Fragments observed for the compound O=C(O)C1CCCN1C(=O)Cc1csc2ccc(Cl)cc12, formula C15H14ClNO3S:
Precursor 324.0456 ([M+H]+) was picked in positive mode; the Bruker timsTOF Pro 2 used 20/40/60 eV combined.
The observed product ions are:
DOMINANT [over 30%]: [70.0654 [C4H8N+]	116.0709 [C5H10NO2+]	180.9880 [C9H6ClS+]]
INTERMEDIATE [5 to 30%]: [145.0114 [C9H5S+]	146.0188 [C9H6S+]	278.0406 [C14H13ClNOS+]	324.0459 [C15H15ClNO3S+]]
MINOR [up to 5%]: [102.0466	137.0167]
CCS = 171.7
